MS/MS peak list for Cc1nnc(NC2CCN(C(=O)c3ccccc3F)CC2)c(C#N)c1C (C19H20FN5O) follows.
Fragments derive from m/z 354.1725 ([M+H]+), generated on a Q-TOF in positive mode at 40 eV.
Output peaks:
123.025 100
95.030 6
149.083 6
206.098 4
CCS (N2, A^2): 182.5
